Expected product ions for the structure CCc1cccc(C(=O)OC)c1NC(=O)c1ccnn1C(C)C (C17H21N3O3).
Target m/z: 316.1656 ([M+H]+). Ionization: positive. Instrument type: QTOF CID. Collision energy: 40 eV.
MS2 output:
strong (>30%): 95.0243 [C4H3N2O+] 156.0449 [C10H6NO+] 224.0820 [C13H10N3O+] 242.0933 [C13H12N3O2+]
medium (5-30%): 148.0759 [C9H10NO+] 167.0732 168.0802 174.0554 [C10H8NO2+] 178.0654 196.0825 222.0669 [C13H8N3O+]
weak (<5%): 69.0451 [C3H5N2+] 128.0500 [C9H6N+] 146.0601 [C9H8NO+] 169.0791 195.0781
CCS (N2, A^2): 176.9
